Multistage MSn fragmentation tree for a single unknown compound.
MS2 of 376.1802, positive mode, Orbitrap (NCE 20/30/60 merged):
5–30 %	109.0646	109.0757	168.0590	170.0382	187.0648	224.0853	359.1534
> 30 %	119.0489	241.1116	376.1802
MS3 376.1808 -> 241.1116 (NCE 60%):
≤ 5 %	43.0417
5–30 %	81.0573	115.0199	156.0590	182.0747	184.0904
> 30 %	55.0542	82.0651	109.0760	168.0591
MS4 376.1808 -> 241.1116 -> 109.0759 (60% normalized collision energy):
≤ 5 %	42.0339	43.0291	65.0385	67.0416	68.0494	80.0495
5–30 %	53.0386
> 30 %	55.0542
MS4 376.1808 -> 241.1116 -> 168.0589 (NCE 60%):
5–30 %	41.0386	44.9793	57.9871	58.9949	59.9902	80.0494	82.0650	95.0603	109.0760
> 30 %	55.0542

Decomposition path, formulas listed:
C18H26N5O2S+ -(C8H9NO)-> C10H17N4OS+
ADDUCT: [M+H]+
FORMULA: C18H25N5O2S
SMILES: CCn1c(SCC(N)=O)nnc1C(NC(=O)c1cccc(C)c1)C(C)C
